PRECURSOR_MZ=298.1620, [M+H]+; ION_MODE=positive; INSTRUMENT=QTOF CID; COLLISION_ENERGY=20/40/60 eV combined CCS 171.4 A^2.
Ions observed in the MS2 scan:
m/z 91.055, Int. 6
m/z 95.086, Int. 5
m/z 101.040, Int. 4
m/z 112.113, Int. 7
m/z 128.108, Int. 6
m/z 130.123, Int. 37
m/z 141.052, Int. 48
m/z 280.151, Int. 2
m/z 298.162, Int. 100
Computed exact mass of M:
297.1540
Formula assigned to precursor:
C16H22F2NO2+
Major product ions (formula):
141.052 C8H7F2+; 130.123 C7H16NO+; 128.108 C7H14NO+; 112.113 C7H14N+; 91.055 C7H7+
Ion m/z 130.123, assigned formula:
C7H16NO+
Neutral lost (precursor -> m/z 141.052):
C8H15NO2
Indicative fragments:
91.055 = benzyl/tropylium
What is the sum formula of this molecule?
C16H21F2NO2
In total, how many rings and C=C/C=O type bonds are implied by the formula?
6
Structural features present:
amide, alcohol, benzene ring, piperidine
Annotation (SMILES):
CC1CC(CO)CCN1C(=O)Cc1cccc(C(F)F)c1
